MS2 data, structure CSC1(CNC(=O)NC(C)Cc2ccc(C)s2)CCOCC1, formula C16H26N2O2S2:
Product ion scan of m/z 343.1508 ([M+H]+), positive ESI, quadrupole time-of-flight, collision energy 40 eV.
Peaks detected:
[
67.0544 <10>
69.0704 <4>
79.0546 <9>
96.0811 <5>
97.0653 <100>
105.0701 <3>
111.0269 <27>
114.0923 <7>
115.0581 <16>
139.0583 <78>
141.0545 <4>
145.0686 <8>
]
